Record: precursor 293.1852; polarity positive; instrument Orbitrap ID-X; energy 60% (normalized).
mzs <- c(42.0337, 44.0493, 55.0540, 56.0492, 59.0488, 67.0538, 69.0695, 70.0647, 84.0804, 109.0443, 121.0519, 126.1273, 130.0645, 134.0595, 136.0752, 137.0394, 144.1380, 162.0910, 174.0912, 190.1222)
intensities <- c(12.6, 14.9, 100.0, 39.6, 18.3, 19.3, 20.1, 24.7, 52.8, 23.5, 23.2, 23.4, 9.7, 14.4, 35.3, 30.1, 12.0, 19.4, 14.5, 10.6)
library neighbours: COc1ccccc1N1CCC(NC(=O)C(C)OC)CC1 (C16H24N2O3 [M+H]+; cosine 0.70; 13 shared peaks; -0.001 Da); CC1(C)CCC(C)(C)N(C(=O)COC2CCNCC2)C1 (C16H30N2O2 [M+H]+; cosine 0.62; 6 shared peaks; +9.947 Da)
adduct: [M+H]+
formula: C16H24N2O3
fragments: 136.0752 C8H10NO+; 126.1273 C8H16N+; 121.0519 C7H7NO+; 84.0804 C5H10N+; 70.0647 C4H8N+; 69.0695 C5H9+; 56.0492 C3H6N+; 55.0540 C4H7+
smiles: CCC1(CO)CCN(C(=O)Nc2cccc(OC)c2)CC1
